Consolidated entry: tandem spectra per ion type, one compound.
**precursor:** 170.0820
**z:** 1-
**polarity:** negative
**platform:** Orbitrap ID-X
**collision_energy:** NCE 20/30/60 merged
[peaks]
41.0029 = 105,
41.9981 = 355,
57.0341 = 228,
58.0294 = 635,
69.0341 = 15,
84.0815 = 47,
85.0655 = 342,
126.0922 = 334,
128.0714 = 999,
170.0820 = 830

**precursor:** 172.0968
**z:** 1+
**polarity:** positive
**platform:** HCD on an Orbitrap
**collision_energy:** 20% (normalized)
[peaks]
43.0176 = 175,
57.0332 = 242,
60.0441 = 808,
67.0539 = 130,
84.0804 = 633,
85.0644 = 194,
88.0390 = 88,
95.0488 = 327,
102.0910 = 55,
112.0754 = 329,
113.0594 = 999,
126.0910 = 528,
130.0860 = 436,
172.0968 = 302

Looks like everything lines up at 171.0893 from 170.0820 as [M-H]-, 171.0895 from 172.0968 as [M+H]+ neutral.
Question: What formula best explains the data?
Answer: C8H13NO3
Question: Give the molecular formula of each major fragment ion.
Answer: from the [M-H]- precursor, 128.0714 C6H10NO2-; 126.0922 C7H12NO-; 85.0655 C5H9O-; 58.0294 C2H4NO-; 41.9981 CNO-
Question: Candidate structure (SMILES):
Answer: CC(=O)NC(C)(C(=O)O)C1CC1
Question: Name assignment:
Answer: 2-cyclopropyl-2-acetamidopropanoic acid
